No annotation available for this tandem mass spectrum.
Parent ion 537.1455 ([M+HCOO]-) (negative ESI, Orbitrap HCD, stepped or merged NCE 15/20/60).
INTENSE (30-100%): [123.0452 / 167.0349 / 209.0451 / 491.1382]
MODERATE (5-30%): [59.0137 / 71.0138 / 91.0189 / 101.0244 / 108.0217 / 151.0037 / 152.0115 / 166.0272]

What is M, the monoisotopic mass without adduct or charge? 492.1479
Formula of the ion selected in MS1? C21H29O16-
Assigned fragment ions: 491.1382 C20H27O14-, 167.0349 C8H7O4-, 123.0452 C7H7O2-
The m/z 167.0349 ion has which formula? C8H7O4-
So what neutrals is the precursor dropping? CH2O2 (formic acid from the adduct) to 491.1382
Motif-indicating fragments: 59.0137 = acetate or sugar cross-ring ion
Provide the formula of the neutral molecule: C20H28O14
Total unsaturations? 7
Class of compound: Phenylpropanoids and polyketides > Tannins > Hydrolyzable tannins
Notes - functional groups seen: ester, phenol, alcohol, methoxy, glycoside, benzene ring
SMILES: COc1cc(C(=O)OCC2OC(OC3(CO)OC(CO)C(O)C3O)C(O)C(O)C2O)ccc1O
What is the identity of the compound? 6-O-Vanilloylsucrose
